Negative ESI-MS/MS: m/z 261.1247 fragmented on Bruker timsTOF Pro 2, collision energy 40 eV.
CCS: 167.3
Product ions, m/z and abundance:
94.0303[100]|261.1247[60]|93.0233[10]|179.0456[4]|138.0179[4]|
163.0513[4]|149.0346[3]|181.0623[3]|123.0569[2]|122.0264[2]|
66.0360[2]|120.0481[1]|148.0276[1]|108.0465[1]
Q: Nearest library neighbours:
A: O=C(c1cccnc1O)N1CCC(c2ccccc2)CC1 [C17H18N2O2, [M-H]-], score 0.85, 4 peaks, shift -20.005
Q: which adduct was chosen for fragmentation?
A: [M-H]-
Q: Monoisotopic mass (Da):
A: 262.1317
Q: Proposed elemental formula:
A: C14H18N2O3
Q: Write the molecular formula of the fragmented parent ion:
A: C14H17N2O3-
Q: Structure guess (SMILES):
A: C12(CCCC1)COCCN2C(=O)c1cc[nH]c(=O)c1
